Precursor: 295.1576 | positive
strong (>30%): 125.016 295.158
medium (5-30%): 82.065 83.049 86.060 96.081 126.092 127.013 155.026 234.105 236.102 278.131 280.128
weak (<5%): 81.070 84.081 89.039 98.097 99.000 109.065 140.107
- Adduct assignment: [M+H]+
- Anyone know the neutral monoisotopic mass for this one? 294.1499
- Candidate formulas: C16H23ClN2O (+1.5 ppm), C15H23N2O2P (+2.1 ppm), C14H19FN4O2 (+3.8 ppm); 23 CHNOPSFCl formulas within 10 ppm
- What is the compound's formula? C16H23ClN2O
- Neutral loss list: H3N (ammonia) to 278.131
- Peaks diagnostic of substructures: 125.016 = chlorobenzyl, 84.081 = tetrahydropyridinium (piperidine type)
- Rings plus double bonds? 6
- Predicted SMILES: NC(=O)CC1CCN(CCCc2ccc(Cl)cc2)CC1
- MS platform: Bruker timsTOF Pro 2
- Which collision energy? 20/40/60 eV combined
- CCS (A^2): 165.0
